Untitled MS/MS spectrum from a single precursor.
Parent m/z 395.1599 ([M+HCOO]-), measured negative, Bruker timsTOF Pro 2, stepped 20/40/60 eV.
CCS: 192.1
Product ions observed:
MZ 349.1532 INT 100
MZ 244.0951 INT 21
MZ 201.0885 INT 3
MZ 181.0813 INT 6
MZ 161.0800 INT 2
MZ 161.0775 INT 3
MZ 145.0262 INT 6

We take [M+HCOO]-, so the intact neutral weighs 395.1599 - 44.9982 = 350.1617 Da.
Within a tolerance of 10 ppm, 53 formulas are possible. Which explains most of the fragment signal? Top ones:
C16H22F4N2O2 -0.1 ppm, 100%
C14H19FN8O2 +0.6 ppm, 100%
C15H23N6O2P -0.9 ppm, 100%
C19H21F3N2O +3.1 ppm, 100%
C17H18N8O +3.8 ppm, 100%
C17H18N8O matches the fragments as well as C19H21F3N2O; still, the formula is C19H21F3N2O (+3.1 ppm, RDBE 9).
Top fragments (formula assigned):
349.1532 C19H20F3N2O-, loss of formic acid from the adduct (CH2O2)
244.0951 C12H13F3NO-, loss of C8H9NO2
145.0262 C7H4F3-, loss of C13H18N2O3
These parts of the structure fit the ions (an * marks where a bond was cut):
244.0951 *C(C)C(=O)NC(C)c1cccc(C(F)(F)F)c1
145.0262 *c1cccc(C(F)(F)F)c1
What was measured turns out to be CC(NC(=O)C(C)C(N)c1ccccc1)c1cccc(C(F)(F)F)c1, i.e. C19H21F3N2O.
